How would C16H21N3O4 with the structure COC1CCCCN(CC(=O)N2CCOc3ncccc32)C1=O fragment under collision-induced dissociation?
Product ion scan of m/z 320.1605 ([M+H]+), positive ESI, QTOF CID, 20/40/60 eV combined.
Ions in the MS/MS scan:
strong (>30%): 184.097 137.072 156.103 128.108
medium (5-30%): 320.161 98.097 183.092 96.081
CCS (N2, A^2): 173.8
